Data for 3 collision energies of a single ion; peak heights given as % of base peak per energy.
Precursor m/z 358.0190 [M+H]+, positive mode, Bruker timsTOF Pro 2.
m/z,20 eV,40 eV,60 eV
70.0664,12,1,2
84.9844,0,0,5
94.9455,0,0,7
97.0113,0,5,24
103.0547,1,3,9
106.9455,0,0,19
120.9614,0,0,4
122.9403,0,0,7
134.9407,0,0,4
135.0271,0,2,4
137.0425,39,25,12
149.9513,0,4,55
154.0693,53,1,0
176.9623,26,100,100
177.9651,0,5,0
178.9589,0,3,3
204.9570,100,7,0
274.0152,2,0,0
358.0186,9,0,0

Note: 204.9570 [C6H3Cl2N2O2+] is the top peak at low CE, replaced by 176.9623 [C5H3Cl2N2O+] once the energy is high.
1. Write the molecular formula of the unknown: C14H13Cl2N3O2S
2. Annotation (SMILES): C1CCN(C(=O)Cn2ncc(Cl)c(Cl)c2=O)C1c1cccs1
